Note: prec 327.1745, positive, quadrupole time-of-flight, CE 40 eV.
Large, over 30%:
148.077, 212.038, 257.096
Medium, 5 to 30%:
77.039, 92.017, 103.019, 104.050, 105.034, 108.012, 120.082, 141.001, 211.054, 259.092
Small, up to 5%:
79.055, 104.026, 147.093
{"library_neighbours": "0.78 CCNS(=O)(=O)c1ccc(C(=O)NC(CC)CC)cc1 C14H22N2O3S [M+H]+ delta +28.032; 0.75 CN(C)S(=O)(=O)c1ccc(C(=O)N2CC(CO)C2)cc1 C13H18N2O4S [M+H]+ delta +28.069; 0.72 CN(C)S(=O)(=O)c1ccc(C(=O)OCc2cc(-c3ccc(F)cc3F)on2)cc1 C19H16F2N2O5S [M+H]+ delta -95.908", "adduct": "[M+H]+", "neutral_mass": "326.1664", "formula": "C16H26N2O3S", "fragments": "257.096 C11H17N2O3S+; 212.038 C9H10NO3S+; 148.077 C9H10NO+", "smiles": "CN(C)S(=O)(=O)c1ccc(C(=O)N(CC)C(C)C(C)C)cc1"}
